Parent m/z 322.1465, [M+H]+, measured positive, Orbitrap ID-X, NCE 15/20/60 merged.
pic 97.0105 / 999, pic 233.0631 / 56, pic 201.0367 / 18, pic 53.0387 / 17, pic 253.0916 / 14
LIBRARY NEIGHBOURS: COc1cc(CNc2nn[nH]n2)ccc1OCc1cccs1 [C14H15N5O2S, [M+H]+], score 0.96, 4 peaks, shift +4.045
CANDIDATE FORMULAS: C17H23NO3S (-2.0 ppm), C15H17F2N5O (-2.8 ppm), C17H21ClFN3 (-4.9 ppm); 17 CHNOPSFCl formulas within 5 ppm
FORMULA: C17H23NO3S
FRAGMENTS: 233.0631 C13H13O2S+, 97.0105 C5H5S+
SMILES: COc1cc(CNC(C)(C)CO)ccc1OCc1cccs1
